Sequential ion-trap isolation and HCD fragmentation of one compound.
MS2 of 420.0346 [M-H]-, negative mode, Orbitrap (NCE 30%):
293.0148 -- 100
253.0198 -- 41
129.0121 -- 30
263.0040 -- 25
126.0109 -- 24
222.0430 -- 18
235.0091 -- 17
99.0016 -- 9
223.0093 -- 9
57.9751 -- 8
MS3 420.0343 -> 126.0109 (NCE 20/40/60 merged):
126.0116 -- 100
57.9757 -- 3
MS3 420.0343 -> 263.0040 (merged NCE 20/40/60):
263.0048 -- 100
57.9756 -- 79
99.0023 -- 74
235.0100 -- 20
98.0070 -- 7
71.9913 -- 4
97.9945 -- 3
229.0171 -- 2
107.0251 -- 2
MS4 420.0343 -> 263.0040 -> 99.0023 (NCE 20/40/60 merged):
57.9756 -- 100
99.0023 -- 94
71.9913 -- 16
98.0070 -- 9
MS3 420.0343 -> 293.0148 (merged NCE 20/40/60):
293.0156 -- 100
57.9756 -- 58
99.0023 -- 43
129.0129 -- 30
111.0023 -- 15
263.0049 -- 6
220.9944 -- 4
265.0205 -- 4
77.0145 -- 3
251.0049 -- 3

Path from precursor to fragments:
C19H16Cl2N3O2S- -(C13H11ClN2O2S)-> C6H5ClN-
- Provide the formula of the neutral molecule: C19H17Cl2N3O2S
- Give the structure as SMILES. O=C(CSc1ncc(CO)n1Cc1ccc(Cl)cc1)Nc1cccc(Cl)c1
